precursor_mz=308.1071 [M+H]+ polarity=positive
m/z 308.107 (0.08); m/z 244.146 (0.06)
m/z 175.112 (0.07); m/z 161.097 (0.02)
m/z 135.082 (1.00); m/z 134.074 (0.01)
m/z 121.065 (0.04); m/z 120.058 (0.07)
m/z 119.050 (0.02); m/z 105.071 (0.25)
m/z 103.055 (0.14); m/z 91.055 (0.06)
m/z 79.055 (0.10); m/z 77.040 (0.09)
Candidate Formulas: C9H20F3N3OS2 (-0.5 ppm), C14H17N3O3S (+2.5 ppm), C11H15F6NO2 (-2.8 ppm); 45 CHNOPSFCl formulas within 10 ppm
Formula: C14H17N3O3S
Fragments: 135.082 C9H11O+, 121.065 C8H9O+, 105.071 C8H9+, 103.055 C8H7+, 91.055 C7H7+, 79.055 C6H7+, 77.040 C6H5+
Smiles: COc1ccc(CCS(=O)(=O)c2nncn2C2CC2)cc1
Instrument: Bruker timsTOF Pro 2
Collision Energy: stepped 20/40/60 eV
Ccs: 161.8
